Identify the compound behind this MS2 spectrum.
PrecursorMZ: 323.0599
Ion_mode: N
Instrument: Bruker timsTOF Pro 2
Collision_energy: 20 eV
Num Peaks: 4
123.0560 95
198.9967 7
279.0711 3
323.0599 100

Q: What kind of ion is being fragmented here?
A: [M-H]-
Q: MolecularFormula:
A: C15H14ClFN2O3
Q: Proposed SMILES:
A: Cn1cccc1C(=O)NC(CC(=O)O)c1ccc(Cl)c(F)c1
Q: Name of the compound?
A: 3-(4-chloro-3-fluorophenyl)-3-[(1-methyl-1H-pyrrol-2-yl)formamido]propanoic acid
